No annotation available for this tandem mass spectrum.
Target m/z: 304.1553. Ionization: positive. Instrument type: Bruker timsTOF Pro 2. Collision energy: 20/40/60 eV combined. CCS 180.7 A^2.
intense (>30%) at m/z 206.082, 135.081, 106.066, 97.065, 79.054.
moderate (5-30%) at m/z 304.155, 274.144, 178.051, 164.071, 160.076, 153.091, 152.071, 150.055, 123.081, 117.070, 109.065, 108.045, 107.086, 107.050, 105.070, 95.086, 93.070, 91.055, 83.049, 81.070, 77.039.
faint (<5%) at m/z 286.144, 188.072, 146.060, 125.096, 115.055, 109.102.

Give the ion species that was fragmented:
[M+H]+
What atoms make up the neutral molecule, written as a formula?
C17H21NO4
Write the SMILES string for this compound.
O=C(O)Cc1ccc(NC(=O)C2CC2C2CCOCC2)cc1
Compound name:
rac-2-{4-[(1R,2S)-2-(oxan-4-yl)cyclopropaneamido]phenyl}acetic acid
